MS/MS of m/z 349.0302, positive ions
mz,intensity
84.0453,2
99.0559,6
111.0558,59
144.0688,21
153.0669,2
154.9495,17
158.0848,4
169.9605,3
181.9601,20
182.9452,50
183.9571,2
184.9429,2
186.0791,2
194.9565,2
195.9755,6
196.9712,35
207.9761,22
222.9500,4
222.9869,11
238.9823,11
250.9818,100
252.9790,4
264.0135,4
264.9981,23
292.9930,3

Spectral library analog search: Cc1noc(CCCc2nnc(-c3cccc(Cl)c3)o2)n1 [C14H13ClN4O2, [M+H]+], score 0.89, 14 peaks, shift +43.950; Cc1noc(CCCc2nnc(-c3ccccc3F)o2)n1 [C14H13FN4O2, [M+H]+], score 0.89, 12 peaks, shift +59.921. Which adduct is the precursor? [M+H]+. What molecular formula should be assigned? C14H13BrN4O2. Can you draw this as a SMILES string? Cc1noc(CCCc2nnc(-c3ccc(Br)cc3)o2)n1. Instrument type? Bruker timsTOF Pro 2. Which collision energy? 40 eV. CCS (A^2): 175.0.
